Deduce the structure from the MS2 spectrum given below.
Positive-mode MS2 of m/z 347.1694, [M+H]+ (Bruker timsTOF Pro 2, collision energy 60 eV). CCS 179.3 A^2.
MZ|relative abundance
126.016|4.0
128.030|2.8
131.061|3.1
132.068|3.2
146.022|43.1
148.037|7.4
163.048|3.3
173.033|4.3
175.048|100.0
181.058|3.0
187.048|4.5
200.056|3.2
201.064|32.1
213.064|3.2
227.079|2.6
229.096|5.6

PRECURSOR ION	C15H22F3N4O2+
FORMULA	C15H21F3N4O2
RDBE	6
GROUPS	alcohol, urea, pyridine, piperidine, trifluoromethyl
SMILES	CC(CO)NC(=O)NC1CCN(c2ccc(C(F)(F)F)cn2)CC1
NAME	3-(1-hydroxypropan-2-yl)-1-{1-[5-(trifluoromethyl)pyridin-2-yl]piperidin-4-yl}urea
